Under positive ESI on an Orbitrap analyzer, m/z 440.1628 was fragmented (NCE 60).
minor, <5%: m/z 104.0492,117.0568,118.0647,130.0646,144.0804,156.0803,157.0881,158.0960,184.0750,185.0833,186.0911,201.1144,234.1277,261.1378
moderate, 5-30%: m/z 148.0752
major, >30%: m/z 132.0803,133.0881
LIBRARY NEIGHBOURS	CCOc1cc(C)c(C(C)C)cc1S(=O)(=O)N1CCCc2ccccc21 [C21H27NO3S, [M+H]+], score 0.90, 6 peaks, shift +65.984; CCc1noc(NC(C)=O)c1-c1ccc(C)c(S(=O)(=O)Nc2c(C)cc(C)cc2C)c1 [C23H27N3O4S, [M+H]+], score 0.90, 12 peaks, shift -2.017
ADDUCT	[M+H]+
FORMULA	C23H25N3O4S
SMILES	CCc1noc(NC(C)=O)c1-c1ccc(C)c(S(=O)(=O)N2CCCc3ccccc32)c1
NAME	N-{3-ETHYL-4-[4-METHYL-3-(1,2,3,4-TETRAHYDROQUINOLINE-1-SULFONYL)PHENYL]-1,2-OXAZOL-5-YL}ACETAMIDE
